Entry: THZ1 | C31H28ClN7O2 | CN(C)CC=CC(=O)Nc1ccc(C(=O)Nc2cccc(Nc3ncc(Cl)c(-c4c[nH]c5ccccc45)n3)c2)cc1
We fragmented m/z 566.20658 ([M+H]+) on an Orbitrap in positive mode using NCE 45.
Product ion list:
**strong, > 30 %** 112.07548; 186.05515
**medium, 5–30 %** 82.06484; 84.08050; 94.06490; 120.04424; 158.05995; 336.10211
**weak, ≤ 5 %** 160.07568; 188.07071; 231.11325
